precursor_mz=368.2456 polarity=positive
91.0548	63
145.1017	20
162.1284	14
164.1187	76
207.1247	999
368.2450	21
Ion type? [M+H]+. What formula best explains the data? C21H29N5O. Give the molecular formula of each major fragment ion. 207.1247 C10H15N4O+, 164.1187 C9H14N3+, 91.0548 C7H7+. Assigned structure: CCC1(c2ccccc2)CN(C(=O)NC2CCc3nnc(C(C)C)n3C2)C1. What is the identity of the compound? 3-ethyl-3-phenyl-N-[3-(propan-2-yl)-5H,6H,7H,8H-[1,2,4]triazolo[4,3-a]pyridin-6-yl]azetidine-1-carboxamide. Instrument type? Bruker timsTOF Pro 2. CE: 40 eV. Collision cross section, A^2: 195.3.
